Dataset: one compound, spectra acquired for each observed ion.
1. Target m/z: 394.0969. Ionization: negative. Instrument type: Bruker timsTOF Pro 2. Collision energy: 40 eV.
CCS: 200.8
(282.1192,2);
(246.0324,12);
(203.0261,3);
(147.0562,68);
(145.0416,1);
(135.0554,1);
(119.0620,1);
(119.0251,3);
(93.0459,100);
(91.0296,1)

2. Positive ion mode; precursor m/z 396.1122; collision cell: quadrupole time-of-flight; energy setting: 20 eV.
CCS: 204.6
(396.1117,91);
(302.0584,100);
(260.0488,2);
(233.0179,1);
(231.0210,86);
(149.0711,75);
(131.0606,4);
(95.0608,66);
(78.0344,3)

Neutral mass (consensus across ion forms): 395.1042 from 394.0969 as [M-H]-, 395.1049 from 396.1122 as [M+H]+
Question: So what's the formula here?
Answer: C21H18ClN3O3
Question: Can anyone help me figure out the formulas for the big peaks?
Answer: from the [M-H]- precursor, 246.0324 C13H9ClNO2-; 147.0562 C8H7N2O-; 119.0251 C6H3N2O-; 93.0459 C5H5N2-
Question: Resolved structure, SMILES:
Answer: c1(NC(=O)CCNC(=O)c2ccc(Oc3cccc(Cl)c3)cc2)ccccn1
